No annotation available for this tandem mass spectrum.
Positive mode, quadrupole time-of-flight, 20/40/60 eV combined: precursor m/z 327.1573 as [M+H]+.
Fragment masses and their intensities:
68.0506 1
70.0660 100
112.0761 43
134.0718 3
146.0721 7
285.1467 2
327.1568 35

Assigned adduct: [M+H]+. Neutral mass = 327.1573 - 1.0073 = 326.1500 Da.
Got 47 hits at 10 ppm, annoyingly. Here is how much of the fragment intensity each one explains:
C13H19FN6O3 -0.7 ppm, 100%
C16H18N6O2 +2.8 ppm, 100%
C11H19ClN10 +5.4 ppm, 100%
C15H22N2O6 +6.9 ppm, 100%
Explained-intensity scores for C16H18N6O2 and C11H19ClN10 are indistinguishable; the molecular formula is C16H18N6O2 (+2.8 ppm, RDBE 11).
Going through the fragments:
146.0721 C8H8N3+, loss of C8H11N3O2
134.0718 C7H8N3+, loss of C9H11N3O2
112.0761 C6H10NO+, loss of C10H9N5O
70.0660 C4H8N+, loss of C12H11N5O2; pyrrolinium (proline/pyrrolidine immonium)
Substructures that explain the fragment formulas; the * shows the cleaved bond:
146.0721 *Cn1ncc2cc(C)cnc21
134.0718 *n1ncc2cc(C)cnc21
112.0761 *C1CCCN1C(C)=O
70.0660 *C1CCCN1*
The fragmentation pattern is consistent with c12cnn(Cc3nc(C4CCCN4C(C)=O)no3)c1ncc(C)c2, formula C16H18N6O2.
